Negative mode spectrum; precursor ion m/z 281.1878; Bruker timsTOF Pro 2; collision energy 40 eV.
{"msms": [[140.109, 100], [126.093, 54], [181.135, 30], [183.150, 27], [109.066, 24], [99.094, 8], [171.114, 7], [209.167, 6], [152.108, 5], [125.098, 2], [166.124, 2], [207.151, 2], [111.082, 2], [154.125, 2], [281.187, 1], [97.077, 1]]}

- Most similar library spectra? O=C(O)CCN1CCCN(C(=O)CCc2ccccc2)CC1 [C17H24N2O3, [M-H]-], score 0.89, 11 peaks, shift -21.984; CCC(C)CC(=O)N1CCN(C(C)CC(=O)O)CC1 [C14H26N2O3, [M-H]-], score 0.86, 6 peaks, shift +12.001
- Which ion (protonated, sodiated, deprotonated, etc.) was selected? [M-H]-
- What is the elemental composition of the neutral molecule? C15H26N2O3
- Identify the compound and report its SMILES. O=C(O)CCN1CCCN(C(=O)CC2CCCC2)CC1
